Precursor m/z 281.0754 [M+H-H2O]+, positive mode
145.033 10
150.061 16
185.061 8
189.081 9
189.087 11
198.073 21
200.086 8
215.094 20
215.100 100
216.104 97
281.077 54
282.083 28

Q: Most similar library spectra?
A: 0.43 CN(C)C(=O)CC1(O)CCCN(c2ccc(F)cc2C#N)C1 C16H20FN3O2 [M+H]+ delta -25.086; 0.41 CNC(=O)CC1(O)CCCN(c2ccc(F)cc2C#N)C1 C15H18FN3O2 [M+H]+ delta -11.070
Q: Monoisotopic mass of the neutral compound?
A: 298.0787
Q: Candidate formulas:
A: C13H15FN2O3S (-0.2 ppm), C10H16F2N2O4S (-4.0 ppm), C15H16ClFO3 (+5.0 ppm); 52 CHNOPSFCl formulas within 10 ppm
Q: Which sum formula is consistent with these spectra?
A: C13H15FN2O3S
Q: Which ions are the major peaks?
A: 215.100 C13H12FN2+; 198.073 C13H9FN+; 145.033 C6H9O2S+
Q: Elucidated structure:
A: N#Cc1c(F)cccc1NCC1(O)CCS(=O)(=O)CC1
Q: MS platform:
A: Bruker timsTOF Pro 2
Q: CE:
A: 20 eV
Q: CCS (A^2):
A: 158.6
